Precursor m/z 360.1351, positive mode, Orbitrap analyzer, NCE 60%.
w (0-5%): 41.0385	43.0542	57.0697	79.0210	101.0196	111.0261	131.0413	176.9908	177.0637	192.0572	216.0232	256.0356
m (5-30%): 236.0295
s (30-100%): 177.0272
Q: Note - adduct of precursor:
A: [M+H]+
Q: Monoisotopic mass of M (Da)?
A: 359.1279
Q: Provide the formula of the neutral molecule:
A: C16H20F3N3OS
Q: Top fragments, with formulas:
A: 236.0295 C10H7FN3OS+; 177.0272 C6H4F3N2O+
Q: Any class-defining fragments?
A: 57.0697 = butyl cation
Q: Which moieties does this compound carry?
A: amide, thiophene, pyrazole, trifluoromethyl
Q: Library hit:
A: Penthiopyrad
Q: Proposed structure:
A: c1(C(F)(F)F)nn(C)cc1C(=O)Nc1ccsc1C(C)CC(C)C
